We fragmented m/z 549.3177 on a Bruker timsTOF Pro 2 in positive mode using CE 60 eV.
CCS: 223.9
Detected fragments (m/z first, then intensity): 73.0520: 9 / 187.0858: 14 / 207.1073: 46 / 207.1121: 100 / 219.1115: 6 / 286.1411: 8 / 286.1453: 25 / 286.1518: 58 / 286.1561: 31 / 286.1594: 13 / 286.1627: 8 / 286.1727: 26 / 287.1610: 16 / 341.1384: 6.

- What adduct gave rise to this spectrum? [2M+Na]+
- If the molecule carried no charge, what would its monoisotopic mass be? 263.1634
- Molecular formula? C14H21N3O2
- Which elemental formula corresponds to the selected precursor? C28H42N6NaO4+
- Translate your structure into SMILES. CC(CC(=O)NCc1ccc[nH]1)N1CCCCC1=O
